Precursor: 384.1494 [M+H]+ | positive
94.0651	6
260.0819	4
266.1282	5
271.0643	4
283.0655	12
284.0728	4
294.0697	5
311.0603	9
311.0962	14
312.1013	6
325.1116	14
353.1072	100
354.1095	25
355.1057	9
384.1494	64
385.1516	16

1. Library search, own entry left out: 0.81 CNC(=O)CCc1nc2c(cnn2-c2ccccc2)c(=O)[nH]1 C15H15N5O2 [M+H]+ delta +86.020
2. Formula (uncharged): C19H21N5O2S
3. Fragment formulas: 353.1072 C18H17N4O2S+; 325.1116 C17H17N4OS+; 311.0962 C16H15N4OS+; 311.0603 C15H11N4O2S+; 294.0697 C16H12N3OS+; 283.0655 C14H11N4OS+; 271.0643 C13H11N4OS+; 260.0819 C16H10N3O+
4. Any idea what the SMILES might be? CNC(=O)CSc1nc2nn(-c3ccccc3)c(=O)c-2c2n1CCCCC2
5. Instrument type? Bruker timsTOF Pro 2
6. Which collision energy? stepped 20/40/60 eV
7. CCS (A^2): 192.4
